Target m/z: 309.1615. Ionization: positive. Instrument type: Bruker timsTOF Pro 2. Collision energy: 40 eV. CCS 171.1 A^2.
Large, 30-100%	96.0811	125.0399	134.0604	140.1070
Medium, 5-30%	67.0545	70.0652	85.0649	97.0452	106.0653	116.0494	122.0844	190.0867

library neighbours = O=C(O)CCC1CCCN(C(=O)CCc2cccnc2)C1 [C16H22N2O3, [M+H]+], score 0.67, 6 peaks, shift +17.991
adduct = [M+H]+
formula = C16H21FN2O3
smiles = O=C(COc1ccccc1F)N1CC(NC2CCOCC2)C1
